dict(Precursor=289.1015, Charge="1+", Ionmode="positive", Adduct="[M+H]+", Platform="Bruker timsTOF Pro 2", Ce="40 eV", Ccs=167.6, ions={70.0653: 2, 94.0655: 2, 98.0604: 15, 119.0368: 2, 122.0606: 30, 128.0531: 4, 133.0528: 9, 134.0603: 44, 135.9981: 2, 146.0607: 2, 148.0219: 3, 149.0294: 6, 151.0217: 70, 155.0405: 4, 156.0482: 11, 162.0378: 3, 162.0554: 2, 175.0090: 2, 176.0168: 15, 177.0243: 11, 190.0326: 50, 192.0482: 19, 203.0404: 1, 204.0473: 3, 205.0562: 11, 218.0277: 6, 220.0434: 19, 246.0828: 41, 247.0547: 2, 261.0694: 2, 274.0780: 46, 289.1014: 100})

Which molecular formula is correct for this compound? C15H16N2O2S. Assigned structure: c1cc(-c2ncc(C(=O)N3CCCC3)s2)ccc1OC.
